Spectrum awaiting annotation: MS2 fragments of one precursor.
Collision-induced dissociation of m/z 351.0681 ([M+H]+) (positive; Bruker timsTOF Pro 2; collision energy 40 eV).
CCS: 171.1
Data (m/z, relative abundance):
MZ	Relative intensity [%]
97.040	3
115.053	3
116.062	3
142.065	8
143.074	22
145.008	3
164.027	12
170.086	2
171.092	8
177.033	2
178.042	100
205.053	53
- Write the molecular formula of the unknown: C15H15ClN4O2S
- Can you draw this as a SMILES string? N1(S(=O)(=O)c2cnn(C)c2)CCn2c(cc3ccc(Cl)cc32)C1
